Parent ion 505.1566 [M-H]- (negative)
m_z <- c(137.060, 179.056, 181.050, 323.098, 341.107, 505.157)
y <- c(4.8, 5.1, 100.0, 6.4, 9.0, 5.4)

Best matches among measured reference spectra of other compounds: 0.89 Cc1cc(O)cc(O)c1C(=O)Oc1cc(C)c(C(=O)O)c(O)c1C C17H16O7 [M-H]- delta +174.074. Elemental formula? C21H30O14. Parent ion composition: C21H29O14-. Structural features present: ester; phenol; alcohol; methoxy; benzene ring. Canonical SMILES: COc1cc(O)cc(C)c1C(=O)OC1C(CO)OC(OC2C(O)C(O)C(O)C(O)C2O)C(O)C1O. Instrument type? Orbitrap ID-X. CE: NCE 20.
